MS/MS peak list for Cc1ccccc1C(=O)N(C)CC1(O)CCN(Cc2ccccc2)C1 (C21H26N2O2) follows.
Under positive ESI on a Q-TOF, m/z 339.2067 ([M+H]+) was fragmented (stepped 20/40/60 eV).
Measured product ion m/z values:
[91.055, 100] (C7H7+)
[119.050, 37] (C8H7O+)
[160.113, 4] (C11H14N+)
[172.113, 47] (C12H14N+)
[321.197, 2] (C21H25N2O+)
[339.207, 98] (C21H27N2O2+)
